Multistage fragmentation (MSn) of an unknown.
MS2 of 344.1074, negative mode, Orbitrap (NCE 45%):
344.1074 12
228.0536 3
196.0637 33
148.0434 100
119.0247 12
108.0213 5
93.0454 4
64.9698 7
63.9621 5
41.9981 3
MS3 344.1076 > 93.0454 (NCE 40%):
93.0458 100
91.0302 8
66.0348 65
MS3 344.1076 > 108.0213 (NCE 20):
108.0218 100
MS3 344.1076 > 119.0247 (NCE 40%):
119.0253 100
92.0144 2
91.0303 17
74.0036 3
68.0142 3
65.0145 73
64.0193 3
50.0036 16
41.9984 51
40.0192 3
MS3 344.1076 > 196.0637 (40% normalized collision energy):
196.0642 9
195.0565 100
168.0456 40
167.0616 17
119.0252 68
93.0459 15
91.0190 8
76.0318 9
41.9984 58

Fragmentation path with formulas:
C17H18N3O3S- -(C12H13NO3S)-> C5H5N2-
C17H18N3O3S- -(C11H15NO2S)-> C6H3N2O-
C17H18N3O3S- -(C5H10NO2S)-> C12H8N2O-
adduct: [M-H]-
formula: C17H19N3O3S
smiles: O=C(Nc1cccnc1)c1cccc(S(=O)(=O)N2CCCCC2)c1
